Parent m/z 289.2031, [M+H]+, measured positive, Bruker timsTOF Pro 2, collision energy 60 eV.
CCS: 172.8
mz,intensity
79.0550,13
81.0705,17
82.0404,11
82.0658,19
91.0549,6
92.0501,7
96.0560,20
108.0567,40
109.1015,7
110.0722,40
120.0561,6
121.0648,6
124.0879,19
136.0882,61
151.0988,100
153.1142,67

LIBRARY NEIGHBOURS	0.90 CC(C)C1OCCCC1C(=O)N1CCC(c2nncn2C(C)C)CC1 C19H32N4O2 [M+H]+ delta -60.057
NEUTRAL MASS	288.1950
FORMULA	C16H24N4O
FRAGMENTS	153.1142 C7H13N4+, 151.0988 C7H11N4+, 136.0882 C7H10N3+, 124.0879 C6H10N3+, 110.0722 C5H8N3+, 108.0567 C5H6N3+, 96.0560 C4H6N3+, 82.0658 C5H8N+
GROUPS	amide, piperidine
SMILES	O=C(C1CCC2CC2CC1)N1CCC(c2nnc[nH]2)CC1
